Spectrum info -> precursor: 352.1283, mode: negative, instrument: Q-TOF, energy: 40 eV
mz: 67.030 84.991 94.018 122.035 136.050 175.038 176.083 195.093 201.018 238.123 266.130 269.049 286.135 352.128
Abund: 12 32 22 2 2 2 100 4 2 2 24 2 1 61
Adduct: [M-H]-
Formula: C17H18F3N3O2
Smiles: CC1(Cc2ccc(OC(F)(F)F)cc2)CCCN1C(=O)c1cn[nH]c1
